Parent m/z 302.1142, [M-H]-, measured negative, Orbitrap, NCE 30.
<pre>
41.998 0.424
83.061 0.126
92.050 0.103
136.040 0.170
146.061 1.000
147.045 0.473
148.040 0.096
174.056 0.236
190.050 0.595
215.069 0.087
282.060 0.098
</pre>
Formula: C15H17N3O4
Fragments: 190.050 C10H8NO3-, 174.056 C10H8NO2-, 147.045 C9H7O2-, 146.061 C9H8NO-, 136.040 C7H6NO2-, 92.050 C6H6N-, 83.061 C4H7N2-, 41.998 CNO-
Smiles: CC(C)c1noc(CCC(=O)Nc2ccc(C(=O)O)cc2)n1
